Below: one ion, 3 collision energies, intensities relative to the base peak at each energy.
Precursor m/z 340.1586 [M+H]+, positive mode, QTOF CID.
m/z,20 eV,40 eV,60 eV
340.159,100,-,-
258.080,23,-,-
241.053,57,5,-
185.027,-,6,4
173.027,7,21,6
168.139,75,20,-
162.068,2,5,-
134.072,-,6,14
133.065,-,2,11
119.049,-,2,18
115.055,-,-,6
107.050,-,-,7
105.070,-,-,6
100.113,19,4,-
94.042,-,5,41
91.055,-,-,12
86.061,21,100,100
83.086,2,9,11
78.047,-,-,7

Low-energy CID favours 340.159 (C17H26NO4S+), whereas high-energy CID favours 86.061 (C4H8NO+).
Question: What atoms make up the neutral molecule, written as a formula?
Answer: C17H25NO4S
Question: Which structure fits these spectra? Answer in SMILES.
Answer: CS(=O)(=O)c1ccc(OCCCC(=O)NC2CCCCC2)cc1
